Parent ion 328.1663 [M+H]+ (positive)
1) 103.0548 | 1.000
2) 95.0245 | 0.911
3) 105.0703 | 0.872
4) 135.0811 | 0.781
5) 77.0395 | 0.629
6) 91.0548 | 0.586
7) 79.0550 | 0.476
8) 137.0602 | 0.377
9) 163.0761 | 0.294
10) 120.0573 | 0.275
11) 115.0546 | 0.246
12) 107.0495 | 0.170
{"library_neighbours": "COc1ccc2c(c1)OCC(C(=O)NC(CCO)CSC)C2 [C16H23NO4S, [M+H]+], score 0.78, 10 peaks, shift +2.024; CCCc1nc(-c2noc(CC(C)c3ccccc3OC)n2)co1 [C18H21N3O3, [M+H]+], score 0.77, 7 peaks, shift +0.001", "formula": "C18H21N3O3", "diagnostic_ions": "107.0495 = hydroxybenzyl, 91.0548 = benzyl/tropylium, 77.0395 = phenyl", "rdbe": "10", "name": "1-cyclobutyl-N-(7-methoxy-3,4-dihydro-2H-1-benzopyran-3-yl)-1H-pyrazole-5-carboxamide", "smiles": "c12cc(OC)ccc1CC(NC(=O)c1ccnn1C1CCC1)CO2", "instrument": "Bruker timsTOF Pro 2", "collision_energy": "60 eV", "ccs": "183.2"}
